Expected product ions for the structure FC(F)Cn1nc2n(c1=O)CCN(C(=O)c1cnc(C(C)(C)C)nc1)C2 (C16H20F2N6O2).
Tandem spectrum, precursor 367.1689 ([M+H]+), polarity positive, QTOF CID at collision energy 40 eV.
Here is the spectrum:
82.029:41 [C4H4NO+],111.092:31,
121.077:9,122.061:7,
122.084:10,135.093:11,
149.083:14,163.088:38,
165.103:62,203.074:9 [C7H9F2N4O+],
256.101:17,257.088:16,
284.096:23,294.080:6 [C12H10F2N5O2+],
352.145:10 [C15H18F2N6O2+],367.170:100 [C16H21F2N6O2+]
CCS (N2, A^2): 179.9
